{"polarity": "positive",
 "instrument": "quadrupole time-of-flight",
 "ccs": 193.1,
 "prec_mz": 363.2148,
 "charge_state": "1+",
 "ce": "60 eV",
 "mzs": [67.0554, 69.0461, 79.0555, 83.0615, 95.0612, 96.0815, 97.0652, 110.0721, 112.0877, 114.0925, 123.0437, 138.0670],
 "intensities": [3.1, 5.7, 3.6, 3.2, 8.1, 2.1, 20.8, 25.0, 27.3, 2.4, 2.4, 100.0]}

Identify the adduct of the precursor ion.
[M+H]+
Mass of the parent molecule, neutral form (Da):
362.2066
The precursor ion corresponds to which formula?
C17H27N6O3+
Fragment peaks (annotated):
138.0670 C6H8N3O+, 112.0877 C5H10N3+, 110.0721 C5H8N3+
What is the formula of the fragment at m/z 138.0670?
C6H8N3O+
Precursor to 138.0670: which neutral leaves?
C11H19N3O2
From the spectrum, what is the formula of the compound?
C17H26N6O3
How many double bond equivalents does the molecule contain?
8
Which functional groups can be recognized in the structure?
urea, pyrazole
Which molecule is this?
3-(1,5-dimethyl-1H-pyrazol-3-yl)-1-[(oxan-4-yl)[3-(propan-2-yl)-1,2,4-oxadiazol-5-yl]methyl]urea
Deduced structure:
c1(NC(=O)NC(c2nc(C(C)C)no2)C2CCOCC2)cc(C)n(C)n1
